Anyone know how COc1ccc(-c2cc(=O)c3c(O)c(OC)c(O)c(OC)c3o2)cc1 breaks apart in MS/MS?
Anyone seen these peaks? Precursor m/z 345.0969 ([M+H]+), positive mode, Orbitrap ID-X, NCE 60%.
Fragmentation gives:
132.057	10
133.065	51
135.044	29
137.060	15
154.998	48
180.006	9
182.993	100
198.016	8
201.003	24
228.079	8
287.056	35
315.051	82
